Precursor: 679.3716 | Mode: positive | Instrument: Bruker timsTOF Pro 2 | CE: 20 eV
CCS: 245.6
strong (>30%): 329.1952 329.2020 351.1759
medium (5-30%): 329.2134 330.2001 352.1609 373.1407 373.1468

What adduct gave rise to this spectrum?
[2M+Na]+
Exact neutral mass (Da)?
328.1899
Assigned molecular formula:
C18H24N4O2
